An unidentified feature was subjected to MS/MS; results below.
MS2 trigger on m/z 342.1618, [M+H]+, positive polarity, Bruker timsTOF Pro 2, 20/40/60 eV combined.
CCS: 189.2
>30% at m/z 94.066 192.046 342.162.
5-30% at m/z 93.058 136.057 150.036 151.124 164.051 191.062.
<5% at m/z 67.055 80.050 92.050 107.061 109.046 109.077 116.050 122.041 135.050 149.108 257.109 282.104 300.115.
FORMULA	C19H20FN3O2
SMILES	CC(C)N(Cc1cccnc1)C(=O)c1cc2c(cc1F)NC(=O)CC2
